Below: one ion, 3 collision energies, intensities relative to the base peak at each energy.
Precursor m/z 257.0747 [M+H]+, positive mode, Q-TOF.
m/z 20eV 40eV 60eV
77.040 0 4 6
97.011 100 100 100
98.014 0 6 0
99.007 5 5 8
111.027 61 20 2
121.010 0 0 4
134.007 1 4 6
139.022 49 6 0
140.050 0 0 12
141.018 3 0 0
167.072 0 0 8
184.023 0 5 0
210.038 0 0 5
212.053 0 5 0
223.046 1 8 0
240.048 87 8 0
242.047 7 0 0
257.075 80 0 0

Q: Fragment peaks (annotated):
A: 240.048 C14H10NOS+, 139.022 C7H7OS+, 111.027 C6H7S+, 97.011 C5H5S+
Q: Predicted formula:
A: C14H12N2OS
Q: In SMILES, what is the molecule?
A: N#Cc1ccccc1NC(=O)CCc1ccsc1
